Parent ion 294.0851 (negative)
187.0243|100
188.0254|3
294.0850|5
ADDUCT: [M-H]-
CANDIDATE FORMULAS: C12H17N5S2 (-0.5 ppm), C11H21NO4S2 (+4.0 ppm), C11H16ClF2N3O2 (+8.4 ppm); 36 CHNOPSFCl formulas within 10 ppm
FORMULA: C12H17N5S2
RDBE: 7
NAME: 6-[({5-[(2-methylpropyl)amino]-1,3,4-thiadiazol-2-yl}sulfanyl)methyl]pyridin-2-amine
SMILES: CC(C)CNc1nnc(SCc2cccc(N)n2)s1
INSTRUMENT: Bruker timsTOF Pro 2
COLLISION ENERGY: 20 eV
CCS: 173.6
